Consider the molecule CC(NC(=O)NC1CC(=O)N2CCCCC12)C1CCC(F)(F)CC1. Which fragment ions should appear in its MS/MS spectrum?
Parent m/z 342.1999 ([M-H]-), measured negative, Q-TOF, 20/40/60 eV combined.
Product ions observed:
over 30% at m/z 185.110 205.118 342.200.
5 to 30% at m/z 178.047 322.190.
up to 5% at m/z 165.105.
Collision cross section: 184.7
